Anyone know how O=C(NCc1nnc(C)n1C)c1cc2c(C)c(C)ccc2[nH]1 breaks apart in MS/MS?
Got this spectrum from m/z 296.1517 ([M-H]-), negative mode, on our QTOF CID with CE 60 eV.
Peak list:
# BIG PEAKS [> 30 %]
142.0662 [C10H8N-], 143.0736 [C10H9N-], 144.0815 [C10H10N-]
# MID-SIZE PEAKS [5–30 %]
129.0581 [C9H7N-]
# SMALL PEAKS [≤ 5 %]
109.0528 [C4H5N4-]
Ion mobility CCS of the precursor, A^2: 178.8
